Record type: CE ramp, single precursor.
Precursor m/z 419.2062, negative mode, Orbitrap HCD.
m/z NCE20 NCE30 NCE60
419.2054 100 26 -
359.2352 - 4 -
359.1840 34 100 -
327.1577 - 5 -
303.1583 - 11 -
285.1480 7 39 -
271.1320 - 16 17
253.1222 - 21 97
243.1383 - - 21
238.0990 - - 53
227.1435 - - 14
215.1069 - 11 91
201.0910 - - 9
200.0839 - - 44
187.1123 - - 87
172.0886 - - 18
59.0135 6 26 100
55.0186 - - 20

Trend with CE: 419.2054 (C23H31O7-) dominant early, 59.0135 (C2H3O2-) dominant late.
adduct	[M-H]-
fragments	359.1840 C21H27O5-; 303.1583 C18H23O4-; 285.1480 C18H21O3-; 271.1320 C17H19O3-; 253.1222 C17H17O2-; 243.1383 C16H19O2-; 238.0990 C16H14O2-; 227.1435 C16H19O-
formula	C23H32O7
class	Diterpenoids
smiles	COC(=O)C1(C)CCC(O)C2(C)c3c(O)cc(C(C)C)cc3C(O)C(OC(C)=O)C12
